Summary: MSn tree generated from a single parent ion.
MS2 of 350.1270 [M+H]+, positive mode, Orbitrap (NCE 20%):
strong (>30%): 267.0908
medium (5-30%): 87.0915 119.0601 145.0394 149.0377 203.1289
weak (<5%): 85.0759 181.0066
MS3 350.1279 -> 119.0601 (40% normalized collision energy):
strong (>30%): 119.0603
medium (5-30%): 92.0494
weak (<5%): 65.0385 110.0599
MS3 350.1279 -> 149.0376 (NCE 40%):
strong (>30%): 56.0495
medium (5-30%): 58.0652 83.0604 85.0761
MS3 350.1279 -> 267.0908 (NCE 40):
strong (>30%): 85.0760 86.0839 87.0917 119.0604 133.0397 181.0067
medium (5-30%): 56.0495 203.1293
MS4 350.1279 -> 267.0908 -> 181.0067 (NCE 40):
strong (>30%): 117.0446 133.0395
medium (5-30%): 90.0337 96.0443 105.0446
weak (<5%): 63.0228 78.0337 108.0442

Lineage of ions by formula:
C15H20N5O3S+ -(C8H13N3O3S)-> C7H7N2+
C15H20N5O3S+ -(C11H11N3O)-> C4H9N2O2S+
C15H20N5O3S+ -(C4H5NO)-> C11H15N4O2S+ -(C4H10N2)-> C7H5N2O2S+
- Formula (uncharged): C15H19N5O3S
- Putative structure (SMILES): C=CCNC(=O)N1CCN(S(=O)(=O)c2c[nH]c3ncccc23)CC1
